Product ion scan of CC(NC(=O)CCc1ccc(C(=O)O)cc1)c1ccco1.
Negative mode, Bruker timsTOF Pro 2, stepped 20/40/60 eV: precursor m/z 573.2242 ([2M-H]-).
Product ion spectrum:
Ion m/z = 110.061, 148.077, 242.119, 286.108
I(rel) = 0.117, 0.096, 0.069, 1.000
CCS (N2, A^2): 233.8
